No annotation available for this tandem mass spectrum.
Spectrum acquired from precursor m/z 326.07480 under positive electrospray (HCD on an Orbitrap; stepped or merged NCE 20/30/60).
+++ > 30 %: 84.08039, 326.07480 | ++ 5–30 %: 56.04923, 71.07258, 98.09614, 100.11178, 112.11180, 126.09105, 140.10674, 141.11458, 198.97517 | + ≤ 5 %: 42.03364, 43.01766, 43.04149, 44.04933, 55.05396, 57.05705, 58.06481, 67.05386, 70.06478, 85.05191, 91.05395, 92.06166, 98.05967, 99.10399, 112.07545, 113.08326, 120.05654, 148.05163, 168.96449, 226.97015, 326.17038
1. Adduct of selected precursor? [M+H]+
2. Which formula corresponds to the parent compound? C15H20BrNO2
3. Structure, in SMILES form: Cc1cc(OCC(=O)N2CCC(C)CC2)ccc1Br
4. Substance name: 1-[(4-bromo-3-methylphenoxy)acetyl]-4-methylpiperidine
